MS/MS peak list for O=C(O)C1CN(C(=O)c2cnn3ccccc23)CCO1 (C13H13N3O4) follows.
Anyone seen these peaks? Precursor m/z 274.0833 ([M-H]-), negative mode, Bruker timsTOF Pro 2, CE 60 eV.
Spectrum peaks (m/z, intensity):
- abundant, > 30 %: 117.045 [C7H5N2-],142.040 [C8H4N3-]
- less abundant, 5–30 %: 90.035,115.028 [C4H5NO3-],156.058 [C9H6N3-]
- low abundance, ≤ 5 %: 115.033,130.038,130.043,130.049 [C5H8NO3-],170.034 [C9H4N3O-]
